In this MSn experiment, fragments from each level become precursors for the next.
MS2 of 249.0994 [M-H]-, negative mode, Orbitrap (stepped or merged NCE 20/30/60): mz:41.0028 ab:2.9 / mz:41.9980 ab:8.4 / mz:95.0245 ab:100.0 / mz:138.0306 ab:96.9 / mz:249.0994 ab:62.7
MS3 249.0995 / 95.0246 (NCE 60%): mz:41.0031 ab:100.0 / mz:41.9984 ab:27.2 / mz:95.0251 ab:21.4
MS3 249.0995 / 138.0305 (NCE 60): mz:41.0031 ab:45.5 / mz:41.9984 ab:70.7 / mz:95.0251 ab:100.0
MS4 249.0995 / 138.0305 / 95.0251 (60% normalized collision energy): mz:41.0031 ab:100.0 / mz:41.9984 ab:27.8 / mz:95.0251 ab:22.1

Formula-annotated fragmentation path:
C11H13N4O3-, minus C7H10N2O2 gives C4H3N2O-
C11H13N4O3-, minus C6H9NO gives C5H4N3O2-, minus CHNO gives C4H3N2O-
Question: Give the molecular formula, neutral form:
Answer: C11H14N4O3
Question: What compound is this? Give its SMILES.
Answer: O=C1C(CNC(=O)c2cc(=O)[nH]cn2)CCN1C
